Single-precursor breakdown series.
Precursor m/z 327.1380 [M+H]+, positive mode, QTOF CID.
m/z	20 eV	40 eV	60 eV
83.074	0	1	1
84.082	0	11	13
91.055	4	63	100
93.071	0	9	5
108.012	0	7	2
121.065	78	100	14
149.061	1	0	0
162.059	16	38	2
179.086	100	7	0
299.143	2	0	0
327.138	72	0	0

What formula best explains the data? C15H22N2O4S
Proposed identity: N-(1-methanesulfonylpiperidin-4-yl)-2-(2-methoxyphenyl)acetamide
Molecular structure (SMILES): COc1ccccc1CC(=O)NC1CCN(S(C)(=O)=O)CC1
